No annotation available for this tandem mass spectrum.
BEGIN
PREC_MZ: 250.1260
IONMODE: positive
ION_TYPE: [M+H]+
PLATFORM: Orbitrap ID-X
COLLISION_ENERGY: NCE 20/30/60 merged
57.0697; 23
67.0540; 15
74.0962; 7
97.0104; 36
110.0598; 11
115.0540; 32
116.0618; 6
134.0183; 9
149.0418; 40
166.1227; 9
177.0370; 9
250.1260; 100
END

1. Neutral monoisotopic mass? 249.1187
2. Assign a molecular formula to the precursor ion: C14H20NOS+
3. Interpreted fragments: 177.0370 C10H9OS+, 166.1227 C10H16NO+, 149.0418 C9H9S+, 110.0598 C6H8NO+, 97.0104 C5H5S+, 74.0962 C4H12N+, 67.0540 C5H7+, 57.0697 C4H9+
4. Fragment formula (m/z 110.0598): C6H8NO+
5. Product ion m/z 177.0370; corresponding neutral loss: C4H11N
6. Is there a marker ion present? 57.0697 = butyl cation
7. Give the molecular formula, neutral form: C14H19NOS
8. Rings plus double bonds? 6
9. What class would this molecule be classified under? Lipids and lipid-like molecules > Fatty Acyls > Fatty amides
10. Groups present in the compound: amide, thiophene
11. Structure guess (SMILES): CC(C)CNC(=O)C=CC=CCc1cccs1
12. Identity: (2E,4E)-N-Isobutyl-6-(2-thienyl)hexa-2,4-dienamide
